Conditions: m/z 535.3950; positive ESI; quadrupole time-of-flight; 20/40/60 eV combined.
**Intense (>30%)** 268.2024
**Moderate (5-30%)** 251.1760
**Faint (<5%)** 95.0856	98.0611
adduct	[2M+H]+
neutral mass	267.1947
formula	C14H25N3O2
precursor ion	C28H51N6O4+
smiles	CC(=O)N1CCC(C(=O)N2CCCC(C)C2CN)C1
